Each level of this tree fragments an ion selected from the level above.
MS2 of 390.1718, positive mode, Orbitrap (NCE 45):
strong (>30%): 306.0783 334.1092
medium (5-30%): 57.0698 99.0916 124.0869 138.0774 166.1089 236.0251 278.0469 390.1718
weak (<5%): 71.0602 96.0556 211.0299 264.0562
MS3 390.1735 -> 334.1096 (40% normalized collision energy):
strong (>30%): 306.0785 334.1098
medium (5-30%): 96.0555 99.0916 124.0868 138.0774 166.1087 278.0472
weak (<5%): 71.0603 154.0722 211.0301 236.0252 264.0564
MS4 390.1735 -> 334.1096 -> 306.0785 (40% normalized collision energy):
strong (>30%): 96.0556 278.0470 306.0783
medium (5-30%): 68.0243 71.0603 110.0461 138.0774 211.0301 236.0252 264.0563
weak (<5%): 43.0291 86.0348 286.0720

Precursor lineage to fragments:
C14H22F6N5O+ -(C4H8)-> C10H14F6N5O+ -(C2H4)-> C8H10F6N5O+
Question: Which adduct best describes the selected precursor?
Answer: [M+H]+
Question: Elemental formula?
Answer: C14H21F6N5O
Question: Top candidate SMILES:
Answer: CCC(C)Nc1nc(OC(C(F)(F)F)C(F)(F)F)nc(N(CC)CC)n1
